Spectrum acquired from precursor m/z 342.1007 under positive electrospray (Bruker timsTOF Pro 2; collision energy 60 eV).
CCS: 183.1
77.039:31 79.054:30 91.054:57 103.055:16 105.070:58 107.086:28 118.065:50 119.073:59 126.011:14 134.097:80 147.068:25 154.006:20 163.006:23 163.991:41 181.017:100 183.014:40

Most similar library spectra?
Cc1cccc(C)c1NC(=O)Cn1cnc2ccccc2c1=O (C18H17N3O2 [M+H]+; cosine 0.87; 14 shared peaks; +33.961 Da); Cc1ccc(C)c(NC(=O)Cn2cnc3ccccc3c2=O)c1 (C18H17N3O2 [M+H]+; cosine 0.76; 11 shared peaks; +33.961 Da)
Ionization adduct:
[M+H]+
Which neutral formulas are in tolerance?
C9H18ClFN7O2P (+0.6 ppm), C18H16ClN3O2 (+0.9 ppm), C17H16N3O3P (+1.5 ppm), C13H19ClF3N3S (-1.8 ppm); 77 CHNOPSFCl formulas within 10 ppm
Deduce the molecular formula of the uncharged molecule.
C18H16ClN3O2
What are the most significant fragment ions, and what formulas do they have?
181.017 C8H6ClN2O+, 134.097 C9H12N+, 119.073 C8H9N+, 105.070 C8H9+, 91.054 C7H7+
Translate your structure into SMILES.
c12cc(Cl)ccc1c(=O)n(CC(=O)Nc1cc(C)ccc1C)cn2
